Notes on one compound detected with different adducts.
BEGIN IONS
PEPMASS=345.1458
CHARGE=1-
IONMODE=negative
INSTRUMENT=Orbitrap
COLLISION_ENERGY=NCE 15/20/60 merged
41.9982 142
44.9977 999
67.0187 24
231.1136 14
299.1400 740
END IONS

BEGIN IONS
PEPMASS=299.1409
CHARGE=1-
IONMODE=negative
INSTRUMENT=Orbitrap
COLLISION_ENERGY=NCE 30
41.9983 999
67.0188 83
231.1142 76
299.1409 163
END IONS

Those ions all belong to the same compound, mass 300.1476 from 345.1458 as [M+HCOO]-; 300.1482 from 299.1409 as [M-H]-.
1. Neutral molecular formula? C17H20N2O3
2. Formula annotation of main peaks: from the [M-H]- precursor, 231.1142 C13H15N2O2-, 67.0188 C4H3O-, 41.9983 CNO-
3. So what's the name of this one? N-{3-[(3,4-dimethylbenzoyl)amino]propyl}-2-furamide
4. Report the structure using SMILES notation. Cc1ccc(C(=O)NCCCNC(=O)c2ccco2)cc1C
